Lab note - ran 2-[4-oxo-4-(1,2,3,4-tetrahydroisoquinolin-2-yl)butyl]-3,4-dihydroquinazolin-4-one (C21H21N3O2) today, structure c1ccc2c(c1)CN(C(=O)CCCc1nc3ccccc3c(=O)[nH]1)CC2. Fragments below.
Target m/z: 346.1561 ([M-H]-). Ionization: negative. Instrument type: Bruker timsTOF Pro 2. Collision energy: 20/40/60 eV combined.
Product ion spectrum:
+++, > 30 %: 346.1560 [C21H20N3O2-],159.0564 [C9H7N2O-]
++, 5–30 %: 213.0668 [C12H9N2O2-],171.0560 [C10H7N2O-]
+, ≤ 5 %: 141.0453 [C9H5N2-]
